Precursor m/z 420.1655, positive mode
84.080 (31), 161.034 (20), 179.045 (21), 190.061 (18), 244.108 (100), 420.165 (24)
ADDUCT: [M+H]+
CANDIDATE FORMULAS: C21H25NO8 (+0.5 ppm), C14H31ClFN5O2S2 (-2.3 ppm), C20H20F3N5O2 (+3.1 ppm), C18H25N7OS2 (+4.8 ppm); 72 CHNOPSFCl formulas within 5 ppm
FORMULA: C20H20F3N5O2
FRAGMENTS: 244.108 C13H14N3O2+, 161.034 C8H5N2O2+, 84.080 C5H10N+
GROUPS: amide, pyridine, piperidine, furan, pyrazole, trifluoromethyl
SMILES: CN(c1ncccc1C(F)(F)F)C1CCCN(C(=O)c2cc(-c3ccco3)[nH]n2)C1
INSTRUMENT: Orbitrap ID-X
COLLISION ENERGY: 30% (normalized)
